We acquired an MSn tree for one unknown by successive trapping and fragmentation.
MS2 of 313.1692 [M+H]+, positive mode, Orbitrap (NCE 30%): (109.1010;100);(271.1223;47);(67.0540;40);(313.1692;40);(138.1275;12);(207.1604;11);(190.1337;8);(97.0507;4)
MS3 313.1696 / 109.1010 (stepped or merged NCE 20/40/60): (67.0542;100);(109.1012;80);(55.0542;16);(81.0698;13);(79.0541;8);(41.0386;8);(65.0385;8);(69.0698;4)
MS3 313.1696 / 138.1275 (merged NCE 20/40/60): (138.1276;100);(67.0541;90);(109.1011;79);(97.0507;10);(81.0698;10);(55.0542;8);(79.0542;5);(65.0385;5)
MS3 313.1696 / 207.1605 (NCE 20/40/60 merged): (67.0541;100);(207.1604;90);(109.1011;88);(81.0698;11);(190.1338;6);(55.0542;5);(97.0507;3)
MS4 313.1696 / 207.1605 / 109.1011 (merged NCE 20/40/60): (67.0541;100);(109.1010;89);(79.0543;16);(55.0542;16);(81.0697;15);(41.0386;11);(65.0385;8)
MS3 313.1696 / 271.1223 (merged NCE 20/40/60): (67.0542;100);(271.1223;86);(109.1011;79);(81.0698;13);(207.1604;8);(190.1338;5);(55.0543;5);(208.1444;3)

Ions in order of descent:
C14H25N4O2S+, minus C6H12N4O2S gives C8H13+
C14H25N4O2S+, minus C3H6 gives C11H19N4O2S+
formula: C14H24N4O2S
smiles: CC(C)n1ncnc1CNS(=O)(=O)CC12CCC(CC1)C2
